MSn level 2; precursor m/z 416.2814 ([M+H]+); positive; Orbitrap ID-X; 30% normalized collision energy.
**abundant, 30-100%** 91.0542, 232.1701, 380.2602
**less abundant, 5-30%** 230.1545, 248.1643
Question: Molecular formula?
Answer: C25H37NO4
Question: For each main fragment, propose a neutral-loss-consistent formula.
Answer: 380.2602 C25H34NO2+, 248.1643 C15H22NO2+, 232.1701 C15H22NO+, 230.1545 C15H20NO+, 91.0542 C7H7+
Question: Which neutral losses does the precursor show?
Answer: H4O2 (two waters) to 380.2602
Question: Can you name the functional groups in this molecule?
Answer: phenol, alcohol, secondary amine, benzene ring
Question: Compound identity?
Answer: salmeterol
Question: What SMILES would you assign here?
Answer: Oc1ccc(C(O)CNCCCCCCOCCCCc2ccccc2)cc1CO
